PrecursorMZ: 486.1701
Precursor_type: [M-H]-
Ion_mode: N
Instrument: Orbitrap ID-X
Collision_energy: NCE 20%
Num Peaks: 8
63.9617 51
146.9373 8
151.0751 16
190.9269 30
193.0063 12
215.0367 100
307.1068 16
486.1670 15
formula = C24H29N3O6S
rdbe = 12
smiles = COc1cc(CS(=O)(=O)c2nc3ccccc3n2CC(=O)N2CC(C)OC(C)C2)cc(OC)c1
